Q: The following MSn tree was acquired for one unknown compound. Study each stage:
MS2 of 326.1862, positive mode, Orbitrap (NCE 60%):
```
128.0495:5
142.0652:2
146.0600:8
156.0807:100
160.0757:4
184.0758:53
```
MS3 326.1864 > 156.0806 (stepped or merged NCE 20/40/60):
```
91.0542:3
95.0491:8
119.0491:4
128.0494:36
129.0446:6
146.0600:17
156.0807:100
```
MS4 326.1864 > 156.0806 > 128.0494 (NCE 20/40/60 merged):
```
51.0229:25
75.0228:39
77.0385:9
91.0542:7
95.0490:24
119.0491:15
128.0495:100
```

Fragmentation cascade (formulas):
C19H24N3O2+ -(C8H14N2O2)-> C11H10N+ -(C2H4)-> C9H6N+
ADDUCT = [M+H]+
FORMULA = C19H23N3O2
SMILES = CNC(=O)C1CCN(C(=O)CCc2ccc3ccccc3n2)CC1
